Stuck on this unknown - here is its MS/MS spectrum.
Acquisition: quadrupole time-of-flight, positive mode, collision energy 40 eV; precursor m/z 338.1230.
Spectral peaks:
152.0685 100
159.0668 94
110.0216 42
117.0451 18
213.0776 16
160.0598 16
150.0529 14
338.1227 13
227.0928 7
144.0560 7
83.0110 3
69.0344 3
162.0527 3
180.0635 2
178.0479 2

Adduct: [M+H]+
Precursor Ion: C15H15F3N5O+
Fragments: 159.0668 C8H7N4+; 152.0685 C6H9F3N+; 110.0216 C3H3F3N+
Formula: C15H14F3N5O
Rdbe: 10
Name: 3-{1H-pyrrolo[3,2-c]pyridin-4-yl}-5-[1-(2,2,2-trifluoroethyl)pyrrolidin-3-yl]-1,2,4-oxadiazole
Smiles: c1cnc(-c2noc(C3CCN(CC(F)(F)F)C3)n2)c2cc[nH]c12
